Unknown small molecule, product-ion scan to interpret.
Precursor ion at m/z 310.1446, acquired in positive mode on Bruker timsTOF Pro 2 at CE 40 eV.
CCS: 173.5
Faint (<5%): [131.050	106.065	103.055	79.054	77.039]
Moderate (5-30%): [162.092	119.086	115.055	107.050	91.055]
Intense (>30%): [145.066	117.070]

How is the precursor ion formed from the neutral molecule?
[M+H]+
Molecular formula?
C19H19NO3
Compound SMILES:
O=C(O)CC(NC(=O)c1cccc2c1CCC2)c1ccccc1
